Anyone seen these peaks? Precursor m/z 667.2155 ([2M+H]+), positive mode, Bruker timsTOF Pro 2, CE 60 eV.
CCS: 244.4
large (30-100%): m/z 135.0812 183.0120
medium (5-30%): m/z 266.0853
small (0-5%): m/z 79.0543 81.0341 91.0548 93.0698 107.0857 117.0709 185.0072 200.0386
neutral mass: 333.1035
formula: C17H19NO4S
precursor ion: C34H39N2O8S2+
smiles: CS(=O)(=O)c1cccc(C(=O)N2CCCCC2c2ccco2)c1
